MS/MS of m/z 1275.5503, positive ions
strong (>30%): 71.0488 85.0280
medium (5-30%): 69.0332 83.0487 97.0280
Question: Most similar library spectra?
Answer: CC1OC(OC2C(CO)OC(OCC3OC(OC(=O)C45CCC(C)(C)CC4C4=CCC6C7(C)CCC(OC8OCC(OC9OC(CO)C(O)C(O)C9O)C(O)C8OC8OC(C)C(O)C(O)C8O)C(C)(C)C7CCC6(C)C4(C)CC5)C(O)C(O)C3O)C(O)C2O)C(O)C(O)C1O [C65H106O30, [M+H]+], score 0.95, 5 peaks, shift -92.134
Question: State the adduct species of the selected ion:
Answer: [M+H]+
Question: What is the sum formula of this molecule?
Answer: C56H90O32
Question: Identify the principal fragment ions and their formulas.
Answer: 85.0280 C4H5O2+; 83.0487 C5H7O+; 71.0488 C4H7O+
Question: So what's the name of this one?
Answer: Rebaudioside n
Question: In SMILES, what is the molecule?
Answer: C=C1CC23CCC4C(C)(C(=O)OC5OC(CO)C(O)C(OC6OC(CO)C(O)C(O)C6O)C5OC5OC(C)C(O)C(O)C5O)CCCC4(C)C2CCC1(OC1OC(CO)C(O)C(OC2OC(CO)C(O)C(O)C2O)C1OC1OC(CO)C(O)C(O)C1O)C3
Question: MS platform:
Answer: Orbitrap ID-X
Question: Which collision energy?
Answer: NCE 60
